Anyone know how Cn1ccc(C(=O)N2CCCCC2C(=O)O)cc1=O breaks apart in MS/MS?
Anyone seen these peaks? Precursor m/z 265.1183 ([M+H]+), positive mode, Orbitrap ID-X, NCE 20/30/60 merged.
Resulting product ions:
M 5-30%: [221.1281	154.0495	138.0547	126.0546	125.0149	110.0597	108.0441	96.0440	84.0804	67.0175	42.0337]
S above 30% of base peak: [265.1177	219.1125	136.0390	80.0491]
